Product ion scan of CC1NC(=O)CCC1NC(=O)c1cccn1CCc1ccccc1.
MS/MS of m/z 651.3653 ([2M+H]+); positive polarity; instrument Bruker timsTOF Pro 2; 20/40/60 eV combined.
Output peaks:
strong (>30%): 198.093 326.187
medium (5-30%): 170.097 131.050
weak (<5%): 105.070
CCS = 248.0
